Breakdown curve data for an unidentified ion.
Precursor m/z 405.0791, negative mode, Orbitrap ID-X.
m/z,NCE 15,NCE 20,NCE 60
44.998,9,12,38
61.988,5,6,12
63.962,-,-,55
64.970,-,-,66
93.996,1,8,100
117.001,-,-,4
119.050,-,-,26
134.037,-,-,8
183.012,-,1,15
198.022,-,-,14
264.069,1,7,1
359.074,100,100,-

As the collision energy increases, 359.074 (C14H19N2O5S2-) gives way to 93.996 (CH4NO2S-) as the dominant ion.
Q: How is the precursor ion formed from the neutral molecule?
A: [M+HCOO]-
Q: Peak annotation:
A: 359.074 C14H19N2O5S2-, 198.022 C8H8NO3S-, 183.012 C8H7O3S-, 119.050 C8H7O-, 93.996 CH4NO2S-, 64.970 HO2S-, 63.962 O2S-
Q: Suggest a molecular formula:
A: C14H20N2O5S2
Q: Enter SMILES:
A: CNS(=O)(=O)C1CCN(S(=O)(=O)c2cccc3c2OCC3)CC1
